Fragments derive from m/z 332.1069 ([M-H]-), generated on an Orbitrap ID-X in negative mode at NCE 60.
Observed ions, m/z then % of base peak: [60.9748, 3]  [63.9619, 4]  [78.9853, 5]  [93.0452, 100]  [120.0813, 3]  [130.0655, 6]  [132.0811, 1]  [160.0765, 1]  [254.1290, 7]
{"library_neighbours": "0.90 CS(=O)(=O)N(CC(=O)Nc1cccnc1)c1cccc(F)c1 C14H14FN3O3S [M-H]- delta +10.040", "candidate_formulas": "C12H23F3NO2PS (+0.8 ppm), C16H19N3O3S (-1.6 ppm), C11H19F4N3O2S (+2.3 ppm), C9H25ClN5O2PS (-4.0 ppm), C10H25Cl2N5OS (-4.5 ppm); 34 CHNOPSFCl formulas within 5 ppm", "formula": "C16H19N3O3S", "name": "2-[2,5-dimethyl(methylsulfonyl)anilino]-N-(3-pyridinyl)acetamide", "smiles": "Cc1ccc(C)c(N(CC(=O)Nc2cccnc2)S(C)(=O)=O)c1"}
